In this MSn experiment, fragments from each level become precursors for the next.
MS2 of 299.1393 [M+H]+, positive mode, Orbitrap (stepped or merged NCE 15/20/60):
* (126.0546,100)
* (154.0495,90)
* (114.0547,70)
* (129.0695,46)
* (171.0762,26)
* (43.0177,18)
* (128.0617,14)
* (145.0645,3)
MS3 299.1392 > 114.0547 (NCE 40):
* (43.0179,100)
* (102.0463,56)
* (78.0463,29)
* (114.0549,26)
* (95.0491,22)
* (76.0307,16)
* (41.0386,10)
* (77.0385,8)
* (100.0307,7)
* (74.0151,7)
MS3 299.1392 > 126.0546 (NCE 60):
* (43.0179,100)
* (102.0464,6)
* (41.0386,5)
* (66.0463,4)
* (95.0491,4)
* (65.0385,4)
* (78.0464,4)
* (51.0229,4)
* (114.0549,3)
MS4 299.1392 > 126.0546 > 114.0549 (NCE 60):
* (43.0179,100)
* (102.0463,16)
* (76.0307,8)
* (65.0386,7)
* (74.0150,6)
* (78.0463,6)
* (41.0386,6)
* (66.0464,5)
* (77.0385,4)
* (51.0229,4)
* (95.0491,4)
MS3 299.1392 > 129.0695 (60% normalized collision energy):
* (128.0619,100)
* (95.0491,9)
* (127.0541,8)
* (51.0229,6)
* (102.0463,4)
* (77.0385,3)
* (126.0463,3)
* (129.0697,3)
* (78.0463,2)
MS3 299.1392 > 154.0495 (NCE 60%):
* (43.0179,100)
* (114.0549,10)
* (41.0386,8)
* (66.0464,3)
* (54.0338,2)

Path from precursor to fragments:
C17H19N2O3+ -(C12H11NO)-> C5H8NO2+
C17H19N2O3+ -(C11H11NO)-> C6H8NO2+ -(C)-> C5H8NO2+
C17H19N2O3+ -(C7H10N2O3)-> C10H9+
C17H19N2O3+ -(C10H11N)-> C7H8NO3+
formula: C17H18N2O3
smiles: Cc1cc(COCC(=O)N2C3CCC2c2ccccc23)no1
